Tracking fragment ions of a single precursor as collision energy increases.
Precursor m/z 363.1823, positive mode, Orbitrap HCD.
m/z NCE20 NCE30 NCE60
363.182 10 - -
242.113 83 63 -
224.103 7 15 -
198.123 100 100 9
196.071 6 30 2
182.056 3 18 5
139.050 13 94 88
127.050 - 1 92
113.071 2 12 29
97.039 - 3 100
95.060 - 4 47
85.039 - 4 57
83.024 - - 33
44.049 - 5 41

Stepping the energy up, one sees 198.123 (C9H16N3O2+) lose its lead to 97.039 (C4H5N2O+).
What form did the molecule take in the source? [M+H]+
Top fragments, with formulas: 224.103 C10H14N3O3+, 198.123 C9H16N3O2+, 196.071 C8H10N3O3+, 182.056 C7H8N3O3+, 139.050 C6H7N2O2+, 127.050 C5H7N2O2+, 113.071 C5H9N2O+, 97.039 C4H5N2O+
Composition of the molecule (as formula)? C18H23FN4O3
Structure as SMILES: CCc1ccc(NC(=O)N2CCC3(C2)NC(=O)N(C(C)C)C3=O)cc1F
